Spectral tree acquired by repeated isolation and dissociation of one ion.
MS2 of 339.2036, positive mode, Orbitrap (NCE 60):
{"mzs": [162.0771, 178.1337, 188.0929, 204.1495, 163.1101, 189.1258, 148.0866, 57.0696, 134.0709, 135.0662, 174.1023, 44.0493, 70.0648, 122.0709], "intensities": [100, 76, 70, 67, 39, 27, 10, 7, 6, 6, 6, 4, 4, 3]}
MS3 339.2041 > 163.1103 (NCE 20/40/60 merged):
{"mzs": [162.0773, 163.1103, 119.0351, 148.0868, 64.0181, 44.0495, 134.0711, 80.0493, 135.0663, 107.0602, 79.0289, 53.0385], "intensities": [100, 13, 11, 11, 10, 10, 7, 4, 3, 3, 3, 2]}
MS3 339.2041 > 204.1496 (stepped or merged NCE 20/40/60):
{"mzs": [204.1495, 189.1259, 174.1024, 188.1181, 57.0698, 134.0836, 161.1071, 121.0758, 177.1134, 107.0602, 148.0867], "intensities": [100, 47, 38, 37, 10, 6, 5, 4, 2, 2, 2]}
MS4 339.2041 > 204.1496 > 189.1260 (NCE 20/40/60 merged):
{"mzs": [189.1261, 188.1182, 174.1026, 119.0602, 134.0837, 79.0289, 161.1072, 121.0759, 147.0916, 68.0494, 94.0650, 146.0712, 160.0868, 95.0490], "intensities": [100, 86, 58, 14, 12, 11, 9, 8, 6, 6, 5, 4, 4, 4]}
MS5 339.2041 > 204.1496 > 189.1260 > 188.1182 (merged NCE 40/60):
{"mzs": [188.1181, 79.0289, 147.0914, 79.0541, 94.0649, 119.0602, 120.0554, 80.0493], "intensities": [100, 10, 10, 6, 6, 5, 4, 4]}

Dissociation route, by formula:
C17H23N8+ -(C8H10N5)-> C9H13N3+
C17H23N8+ -(C5H5N5)-> C12H18N3+ -(CH3)-> C11H15N3+ -(H)-> C11H14N3+
Ion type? [M+H]+
Chemical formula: C17H22N8
Identify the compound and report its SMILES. CC(C)(C)c1ccc(N2CCN(c3ncnc4[nH]ncc34)CC2)nn1
